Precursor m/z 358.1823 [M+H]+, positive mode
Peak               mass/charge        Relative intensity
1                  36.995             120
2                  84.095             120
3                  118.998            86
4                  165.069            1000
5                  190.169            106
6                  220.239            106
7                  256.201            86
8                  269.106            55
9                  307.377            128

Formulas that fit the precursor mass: C19H26F3NS (+3.4 ppm), C21H27NO2S (-3.4 ppm), C12H29FN5O2PS (-3.7 ppm), C16H27N3O4S (+7.8 ppm), C14H29FNO6P (+9.4 ppm); 48 CHNOPSFCl formulas within 10 ppm
Top-ranked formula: C21H27NO2S
PRECURSOR_FORMULA: C21H28NO2S+
List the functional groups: sulfone, secondary amine, benzene ring
Identify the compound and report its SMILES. c1(C(NC2CCCCC2)c2ccc(C)cc2)cccc(S(C)(=O)=O)c1
MS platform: Bruker timsTOF Pro 2
Collision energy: 60 eV
CCS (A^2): 260.9
